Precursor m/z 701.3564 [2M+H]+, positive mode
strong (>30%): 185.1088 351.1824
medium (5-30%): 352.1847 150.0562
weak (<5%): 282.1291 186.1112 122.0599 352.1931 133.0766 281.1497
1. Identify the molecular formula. C20H22N4O2
2. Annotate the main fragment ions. 351.1824 C20H23N4O2+; 185.1088 C12H13N2+; 150.0562 C8H8NO2+; 122.0599 C7H8NO+
3. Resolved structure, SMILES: CCc1cc(C(=O)N2CCCC2c2nc3ccccc3n2C)cc(=O)[nH]1
4. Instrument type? Bruker timsTOF Pro 2
5. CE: 60 eV
6. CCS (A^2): 262.9
